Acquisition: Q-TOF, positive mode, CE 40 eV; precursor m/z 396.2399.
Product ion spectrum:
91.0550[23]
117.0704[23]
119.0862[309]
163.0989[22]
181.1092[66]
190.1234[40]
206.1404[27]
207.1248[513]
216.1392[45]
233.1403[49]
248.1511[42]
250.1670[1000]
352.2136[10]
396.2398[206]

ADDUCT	[M+H]+
CANDIDATE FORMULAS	C22H29N5O2 (+1.3 ppm), C18H35ClFN3O3 (-6.3 ppm), C15H34FN7S2 (+6.3 ppm); 35 CHNOPSFCl formulas within 10 ppm
FORMULA	C22H29N5O2
DIAGNOSTIC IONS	91.0550 = benzyl/tropylium
GROUPS	amide, benzene ring, piperazine, morpholine, pyrimidine
SMILES	CCc1ccccc1CC(=O)N1CCN(c2cc(N3CCOCC3)ncn2)CC1
